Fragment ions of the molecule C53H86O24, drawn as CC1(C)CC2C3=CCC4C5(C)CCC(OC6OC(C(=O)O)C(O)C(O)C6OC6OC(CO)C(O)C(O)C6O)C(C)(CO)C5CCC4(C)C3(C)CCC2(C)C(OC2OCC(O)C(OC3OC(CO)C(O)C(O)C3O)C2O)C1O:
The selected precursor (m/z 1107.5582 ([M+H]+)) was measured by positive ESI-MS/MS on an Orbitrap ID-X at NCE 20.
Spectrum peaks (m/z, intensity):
97.0279=0.101
115.0386=0.094
127.0386=0.099
141.0178=0.167
145.0493=0.214
163.0599=0.430
321.0818=0.098
381.3151=0.106
403.3365=0.119
421.3469=0.781
439.3574=1.000
457.3675=0.144
